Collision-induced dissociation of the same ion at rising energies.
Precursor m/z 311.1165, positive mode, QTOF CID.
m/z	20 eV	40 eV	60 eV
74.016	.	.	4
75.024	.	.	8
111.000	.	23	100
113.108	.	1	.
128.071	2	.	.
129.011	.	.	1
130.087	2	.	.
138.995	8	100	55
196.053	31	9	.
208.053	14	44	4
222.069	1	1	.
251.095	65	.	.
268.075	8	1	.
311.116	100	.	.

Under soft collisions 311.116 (C15H20ClN2O3+) leads; under hard collisions 111.000 (C6H4Cl+) leads.
adduct	[M+H]+
formula	C15H19ClN2O3
smiles	O=C(O)CCN1CCCN(C(=O)c2cccc(Cl)c2)CC1
